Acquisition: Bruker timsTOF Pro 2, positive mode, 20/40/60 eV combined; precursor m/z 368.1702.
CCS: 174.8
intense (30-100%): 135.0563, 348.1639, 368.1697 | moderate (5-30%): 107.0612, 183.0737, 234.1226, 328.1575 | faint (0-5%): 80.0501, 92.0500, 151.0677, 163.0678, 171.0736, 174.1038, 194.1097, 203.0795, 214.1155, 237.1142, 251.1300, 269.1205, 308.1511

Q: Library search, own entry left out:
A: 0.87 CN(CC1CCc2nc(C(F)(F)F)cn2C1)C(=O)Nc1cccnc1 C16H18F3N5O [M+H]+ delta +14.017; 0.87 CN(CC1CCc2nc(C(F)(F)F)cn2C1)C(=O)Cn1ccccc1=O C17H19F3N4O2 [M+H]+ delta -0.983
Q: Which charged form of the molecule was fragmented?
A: [M+H]+
Q: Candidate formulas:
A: C19H24ClF2N3 (+0.7 ppm), C17H20F3N5O (+2.5 ppm), C13H25F4NO6 (+3.1 ppm), C19H26FNO3S (+3.2 ppm), C16H24F3NO5 (+6.2 ppm); 57 CHNOPSFCl formulas within 10 ppm
Q: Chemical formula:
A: C17H20F3N5O
Q: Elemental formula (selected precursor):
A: C17H21F3N5O+
Q: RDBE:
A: 9
Q: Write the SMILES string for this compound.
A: Cc1ccncc1NC(=O)N(C)CC1CCc2nc(C(F)(F)F)cn2C1
Q: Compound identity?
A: 3-methyl-1-(4-methylpyridin-3-yl)-3-{[2-(trifluoromethyl)-5H,6H,7H,8H-imidazo[1,2-a]pyridin-6-yl]methyl}urea
